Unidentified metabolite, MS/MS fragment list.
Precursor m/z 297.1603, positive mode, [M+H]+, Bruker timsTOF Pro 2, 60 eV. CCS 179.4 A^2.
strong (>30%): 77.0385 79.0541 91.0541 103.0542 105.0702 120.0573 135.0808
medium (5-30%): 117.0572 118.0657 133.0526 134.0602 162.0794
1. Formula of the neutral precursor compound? C18H20N2O2
2. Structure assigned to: 6-{[(3-methoxy-4-methylphenyl)methyl]amino}-1,2,3,4-tetrahydroisoquinolin-1-one
3. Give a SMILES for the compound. COc1cc(CNc2ccc3c(c2)CCNC3=O)ccc1C
